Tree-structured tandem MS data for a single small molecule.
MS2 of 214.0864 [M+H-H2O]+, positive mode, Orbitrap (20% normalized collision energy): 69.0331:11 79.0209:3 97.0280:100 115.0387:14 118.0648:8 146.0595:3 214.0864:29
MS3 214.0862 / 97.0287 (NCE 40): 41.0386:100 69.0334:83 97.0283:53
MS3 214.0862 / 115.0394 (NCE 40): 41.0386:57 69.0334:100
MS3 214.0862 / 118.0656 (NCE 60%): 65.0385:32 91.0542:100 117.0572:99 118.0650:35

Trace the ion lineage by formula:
C13H12NO2+, minus C8H7N gives C5H5O2+
C13H12NO2+, minus C5H4O2 gives C8H8N+
Q: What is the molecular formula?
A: C13H13NO3
Q: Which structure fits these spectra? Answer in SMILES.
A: C1c2ccccc2CN1C(=O)C1(C(=O)O)CC1
